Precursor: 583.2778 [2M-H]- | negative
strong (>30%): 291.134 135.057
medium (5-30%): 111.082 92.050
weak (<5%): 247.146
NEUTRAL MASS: 292.1423
FORMULA: C15H20N2O4
GROUPS: carboxylic acid; amide; pyridine
SMILES: C(=O)(NCC(C(=O)O)C1CCOCC1)c1ccc(C)nc1
INSTRUMENT: Bruker timsTOF Pro 2
COLLISION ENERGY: 60 eV
CCS: 231.1
